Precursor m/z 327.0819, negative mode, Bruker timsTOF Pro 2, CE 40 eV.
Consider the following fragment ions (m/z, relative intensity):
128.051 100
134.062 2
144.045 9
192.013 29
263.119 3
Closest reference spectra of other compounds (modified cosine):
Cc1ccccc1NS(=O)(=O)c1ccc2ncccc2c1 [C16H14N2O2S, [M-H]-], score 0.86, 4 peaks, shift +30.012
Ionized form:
[M-H]-
Candidate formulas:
C12H11F3N6O2 (-1.2 ppm), C17H16N2O3S (+3.1 ppm), C12H16F4N2O2S (+7.1 ppm), C13H20Cl2F2N2O (-8.8 ppm); 78 CHNOPSFCl formulas within 10 ppm
Formula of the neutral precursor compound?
C17H16N2O3S
Assigned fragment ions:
192.013 C9H6NO2S-; 128.051 C9H6N-
Q: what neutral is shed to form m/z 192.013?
C8H9NO
Structure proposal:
Cc1ccc(NS(=O)(=O)c2cccc3ncccc23)c(C)c1O
